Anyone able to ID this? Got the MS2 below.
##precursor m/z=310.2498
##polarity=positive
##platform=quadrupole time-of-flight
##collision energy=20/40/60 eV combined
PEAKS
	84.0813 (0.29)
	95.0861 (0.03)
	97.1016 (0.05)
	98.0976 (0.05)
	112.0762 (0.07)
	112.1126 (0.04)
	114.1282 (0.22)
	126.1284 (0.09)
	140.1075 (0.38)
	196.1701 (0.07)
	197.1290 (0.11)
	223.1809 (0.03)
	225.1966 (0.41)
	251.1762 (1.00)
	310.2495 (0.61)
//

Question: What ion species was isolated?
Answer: [M+H]+
Question: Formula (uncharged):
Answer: C17H31N3O2
Question: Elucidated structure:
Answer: CC1CCCN(C(=O)C2CCCN(C(=O)NC(C)C)C2)CC1
